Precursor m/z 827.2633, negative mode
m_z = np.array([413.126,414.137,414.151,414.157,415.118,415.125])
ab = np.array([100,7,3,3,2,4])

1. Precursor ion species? [2M-H]-
2. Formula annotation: C22H23ClN2O4
3. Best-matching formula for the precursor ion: C44H45Cl2N4O8-
4. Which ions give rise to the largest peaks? 413.126 C22H22ClN2O4-
5. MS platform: Bruker timsTOF Pro 2
6. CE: 20 eV
7. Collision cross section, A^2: 276.1
